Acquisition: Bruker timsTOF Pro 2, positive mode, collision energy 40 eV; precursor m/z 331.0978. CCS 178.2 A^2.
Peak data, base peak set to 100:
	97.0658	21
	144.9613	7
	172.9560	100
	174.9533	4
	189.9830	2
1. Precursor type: [M+H]+
2. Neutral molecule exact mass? 330.0902
3. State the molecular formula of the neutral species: C15H20Cl2N2O2
4. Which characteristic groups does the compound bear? amide; tertiary amine; benzene ring; aryl chloride
5. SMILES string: CN(C)C1(CNC(=O)c2ccc(Cl)c(Cl)c2)CCOCC1
6. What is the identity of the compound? 3,4-dichloro-N-{[4-(dimethylamino)oxan-4-yl]methyl}benzamide
